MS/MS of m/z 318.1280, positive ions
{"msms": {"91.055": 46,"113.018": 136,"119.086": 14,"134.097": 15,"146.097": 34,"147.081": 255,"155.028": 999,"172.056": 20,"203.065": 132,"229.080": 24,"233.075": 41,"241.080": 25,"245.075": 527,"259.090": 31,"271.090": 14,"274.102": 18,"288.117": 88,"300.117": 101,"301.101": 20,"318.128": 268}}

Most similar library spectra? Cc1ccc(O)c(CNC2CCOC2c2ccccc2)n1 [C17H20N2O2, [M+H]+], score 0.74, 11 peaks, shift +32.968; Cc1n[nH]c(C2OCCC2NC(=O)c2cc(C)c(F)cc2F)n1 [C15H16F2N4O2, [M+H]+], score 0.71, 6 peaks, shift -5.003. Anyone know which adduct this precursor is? [M+H]+. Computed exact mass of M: 317.1198. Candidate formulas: C8H21ClFN7OS (+2.0 ppm), C16H19N3O2S (+2.9 ppm), C15H21ClFNO3 (+4.2 ppm); 50 CHNOPSFCl formulas within 10 ppm. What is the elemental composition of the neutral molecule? C16H19N3O2S. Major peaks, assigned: 300.117 C16H18N3OS+; 288.117 C15H18N3OS+; 245.075 C13H13N2OS+; 203.065 C11H11N2S+; 155.028 C6H7N2OS+; 147.081 C10H11O+; 113.018 C4H5N2S+; 91.055 C7H7+. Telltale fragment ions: 91.055 = benzyl/tropylium. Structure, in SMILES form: C1(c2ccccc2)OCCC1NCc1csc(NC(C)=O)n1. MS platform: Bruker timsTOF Pro 2. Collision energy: 20 eV. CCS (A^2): 174.5.
